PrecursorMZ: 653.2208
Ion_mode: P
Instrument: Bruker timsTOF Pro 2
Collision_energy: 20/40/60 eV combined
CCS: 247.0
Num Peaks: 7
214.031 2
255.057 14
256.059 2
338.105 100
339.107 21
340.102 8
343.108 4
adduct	[2M+Na]+
formula	C15H17N5OS
fragments	338.105 C15H17N5NaOS+
smiles	C1CC1n1nnnc1CSC1CCN(c2ccccc2)C1=O
